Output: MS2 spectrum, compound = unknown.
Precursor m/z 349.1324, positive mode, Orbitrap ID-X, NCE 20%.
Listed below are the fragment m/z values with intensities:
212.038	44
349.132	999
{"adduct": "[M+H]+", "formula": "C16H20N4O3S", "groups": "amide; sulfonamide; benzene ring; imidazole", "smiles": "CN(C)S(=O)(=O)c1ccc(C(=O)N2CC(Cn3ccnc3)C2)cc1"}
